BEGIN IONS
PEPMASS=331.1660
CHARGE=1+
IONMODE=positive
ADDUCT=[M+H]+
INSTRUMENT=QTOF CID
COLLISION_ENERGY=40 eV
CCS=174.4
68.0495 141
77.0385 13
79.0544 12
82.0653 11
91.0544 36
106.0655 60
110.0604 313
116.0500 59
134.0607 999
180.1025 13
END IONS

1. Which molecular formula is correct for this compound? C18H22N2O4
2. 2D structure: CCOC(=O)c1ccccc1N(C)C(=O)CCc1c(C)noc1C
